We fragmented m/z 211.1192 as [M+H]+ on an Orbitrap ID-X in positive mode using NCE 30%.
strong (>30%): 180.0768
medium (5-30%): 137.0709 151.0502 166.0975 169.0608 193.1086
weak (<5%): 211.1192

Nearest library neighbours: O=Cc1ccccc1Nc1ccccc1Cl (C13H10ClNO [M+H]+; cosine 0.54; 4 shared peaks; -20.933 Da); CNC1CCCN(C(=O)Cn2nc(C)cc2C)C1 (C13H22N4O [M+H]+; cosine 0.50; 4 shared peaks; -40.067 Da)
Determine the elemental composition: C9H14N4O2
Determine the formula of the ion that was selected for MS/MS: C9H15N4O2+
Fragment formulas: 193.1086 C9H13N4O+; 180.0768 C8H10N3O2+; 151.0502 C7H7N2O2+; 137.0709 C7H9N2O+
Detected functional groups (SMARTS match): amide; imidazole
Name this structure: Etimizol
Annotation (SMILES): CCn1cnc(C(=O)NC)c1C(=O)NC
